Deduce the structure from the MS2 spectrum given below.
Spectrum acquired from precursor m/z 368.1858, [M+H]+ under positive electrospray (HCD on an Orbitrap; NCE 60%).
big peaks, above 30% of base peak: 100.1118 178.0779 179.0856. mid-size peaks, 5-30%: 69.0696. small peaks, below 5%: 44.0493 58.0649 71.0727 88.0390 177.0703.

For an [M+H]+ ion, the uncharged species has mass 368.1858 - 1.0073 = 367.1785 Da.
How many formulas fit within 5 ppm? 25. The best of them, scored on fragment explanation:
C22H25NO4 +0.5 ppm, 100%
C23H21N5 -3.2 ppm, 98%
C23H26FNS +4.2 ppm, 98%
C23H21N5 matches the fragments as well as C22H25NO4; still, the formula is C22H25NO4 (+0.5 ppm, RDBE 11).
Main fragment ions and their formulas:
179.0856 C14H11+, loss of C8H15NO4
178.0779 C14H10+, loss of C8H16NO4
100.1118 C6H14N+, loss of C16H12O4
88.0390 C3H6NO2+, loss of C19H20O2
69.0696 C5H9+, loss of C17H17NO4
44.0493 C2H6N+, loss of C20H20O4
Fragmentation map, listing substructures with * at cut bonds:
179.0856 *CC1c2ccccc2-c2ccccc21
178.0779 *CC1c2ccccc2-c2ccccc21
100.1118 *C(C(C)CC)N(*)C
69.0696 *C(*)C(C)CC
Molecule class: Organic acids and derivatives > Carboxylic acids and derivatives > Amino acids, peptides, and analogues
Best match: Fmoc-N-Me-Ile-OH (C22H25NO4), SMILES CCC(C)C(C(=O)O)N(C)C(=O)OCC1c2ccccc2-c2ccccc21
